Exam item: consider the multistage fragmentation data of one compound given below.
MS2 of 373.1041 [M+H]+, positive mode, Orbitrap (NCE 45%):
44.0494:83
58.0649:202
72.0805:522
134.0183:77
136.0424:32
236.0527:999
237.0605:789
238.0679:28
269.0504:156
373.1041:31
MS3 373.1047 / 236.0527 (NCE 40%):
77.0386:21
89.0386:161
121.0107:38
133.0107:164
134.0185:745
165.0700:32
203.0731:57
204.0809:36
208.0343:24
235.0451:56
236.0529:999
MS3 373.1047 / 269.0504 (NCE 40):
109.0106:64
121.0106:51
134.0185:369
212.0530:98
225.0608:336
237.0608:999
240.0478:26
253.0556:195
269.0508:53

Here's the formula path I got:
C19H21N2O2S2+, minus C4H11NO2S gives C15H10NS+
- MolecularFormula: C19H20N2O2S2
- SMILES: CCN(CC)S(=O)(=O)c1cccc(-c2csc(-c3ccccc3)n2)c1
- What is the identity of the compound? N,N-diethyl-3-(2-phenyl-1,3-thiazol-4-yl)benzenesulfonamide
